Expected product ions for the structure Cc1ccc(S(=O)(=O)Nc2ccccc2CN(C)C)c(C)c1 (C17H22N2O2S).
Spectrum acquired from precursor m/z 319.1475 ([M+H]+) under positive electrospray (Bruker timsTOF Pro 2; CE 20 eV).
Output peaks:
+++ > 30 %	210.1286 319.1480
++ 5–30 %	150.1159 195.1052
+ ≤ 5 %	135.0923 194.0973 274.0903
